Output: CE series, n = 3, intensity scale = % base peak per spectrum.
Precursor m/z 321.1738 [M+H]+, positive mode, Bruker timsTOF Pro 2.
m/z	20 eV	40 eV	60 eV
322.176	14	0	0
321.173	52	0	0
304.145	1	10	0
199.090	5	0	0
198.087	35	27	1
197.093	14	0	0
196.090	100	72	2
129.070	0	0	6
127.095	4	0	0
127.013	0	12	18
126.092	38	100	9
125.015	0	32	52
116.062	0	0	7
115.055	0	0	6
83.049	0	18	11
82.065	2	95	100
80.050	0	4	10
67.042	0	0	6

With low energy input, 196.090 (C11H15ClN+) is the prominent product ion; with high energy input, 82.065 (C5H8N+) is.
1. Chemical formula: C18H25ClN2O
2. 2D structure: O=C(CC1CCNCC1)N1CCCC1Cc1ccccc1Cl
